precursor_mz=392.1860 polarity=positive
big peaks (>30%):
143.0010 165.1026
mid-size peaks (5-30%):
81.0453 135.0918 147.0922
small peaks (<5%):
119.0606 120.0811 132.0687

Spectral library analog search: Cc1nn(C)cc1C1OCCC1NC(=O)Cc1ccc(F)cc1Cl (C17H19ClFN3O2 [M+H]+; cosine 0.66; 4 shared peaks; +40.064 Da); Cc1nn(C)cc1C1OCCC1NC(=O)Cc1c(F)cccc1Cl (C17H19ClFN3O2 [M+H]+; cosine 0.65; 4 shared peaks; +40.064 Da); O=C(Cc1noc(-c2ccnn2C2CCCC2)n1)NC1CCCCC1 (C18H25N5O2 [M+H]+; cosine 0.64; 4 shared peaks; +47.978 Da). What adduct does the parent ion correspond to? [M+H]+. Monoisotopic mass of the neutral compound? 391.1775. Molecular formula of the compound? C19H26ClN5O2. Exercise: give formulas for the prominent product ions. 165.1026 C9H13N2O+; 147.0922 C9H11N2+; 143.0010 C5H4ClN2O+; 135.0918 C8H11N2+; 81.0453 C4H5N2+. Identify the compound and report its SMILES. Cn1cc(Cl)c(C(=O)N2CC3(CCOCC3)C2c2cnn(C(C)(C)C)c2)n1. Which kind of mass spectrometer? Bruker timsTOF Pro 2. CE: 60 eV. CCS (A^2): 198.2.
